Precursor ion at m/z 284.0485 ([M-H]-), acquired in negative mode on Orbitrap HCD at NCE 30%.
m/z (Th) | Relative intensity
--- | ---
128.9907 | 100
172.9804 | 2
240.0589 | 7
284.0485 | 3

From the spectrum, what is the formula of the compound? C13H13ClFNO3. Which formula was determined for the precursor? C13H12ClFNO3-. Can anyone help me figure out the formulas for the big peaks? 240.0589 C12H12ClFNO-, 128.9907 C6H3ClF-. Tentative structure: C(=O)(c1cc(Cl)ccc1F)N1CCCC(C(=O)O)C1.
